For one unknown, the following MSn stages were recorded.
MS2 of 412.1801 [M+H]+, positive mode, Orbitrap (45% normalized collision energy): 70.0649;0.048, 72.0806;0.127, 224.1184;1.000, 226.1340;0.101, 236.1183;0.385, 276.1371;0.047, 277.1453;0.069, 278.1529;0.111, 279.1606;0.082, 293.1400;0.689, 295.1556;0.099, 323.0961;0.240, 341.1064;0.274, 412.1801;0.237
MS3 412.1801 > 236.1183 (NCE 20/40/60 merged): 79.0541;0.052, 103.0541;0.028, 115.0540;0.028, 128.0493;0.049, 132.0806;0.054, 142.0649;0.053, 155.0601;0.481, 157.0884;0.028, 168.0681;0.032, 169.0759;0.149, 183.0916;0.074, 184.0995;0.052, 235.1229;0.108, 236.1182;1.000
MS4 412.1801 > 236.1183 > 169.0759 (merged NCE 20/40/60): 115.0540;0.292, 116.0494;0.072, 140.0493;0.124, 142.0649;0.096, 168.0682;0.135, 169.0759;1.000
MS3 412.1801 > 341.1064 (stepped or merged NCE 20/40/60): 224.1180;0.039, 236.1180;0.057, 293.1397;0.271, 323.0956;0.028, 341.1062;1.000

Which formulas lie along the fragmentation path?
C21H26N5O2S+ -(C4H9N)-> C17H17N4O2S+
Formula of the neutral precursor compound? C21H25N5O2S. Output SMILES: CCc1ccc(-c2ccc(-n3nc(C)c(S(=O)(=O)N4CCCC4)c3C)nn2)cc1. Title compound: 3-[3,5-DIMETHYL-4-(PYRROLIDINE-1-SULFONYL)-1H-PYRAZOL-1-YL]-6-(4-ETHYLPHENYL)PYRIDAZINE.
